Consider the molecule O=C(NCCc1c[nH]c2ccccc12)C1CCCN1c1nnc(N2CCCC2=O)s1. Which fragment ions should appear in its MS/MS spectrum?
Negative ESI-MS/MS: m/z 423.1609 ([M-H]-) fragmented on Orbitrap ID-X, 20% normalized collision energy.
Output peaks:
m/z: 195.035; Int: 100 C7H7N4OS-
m/z: 423.164; Int: 26
m/z: 338.110; Int: 24
m/z: 57.975; Int: 23
m/z: 78.986; Int: 4
m/z: 359.094; Int: 4
m/z: 163.063; Int: 3
m/z: 192.078; Int: 3
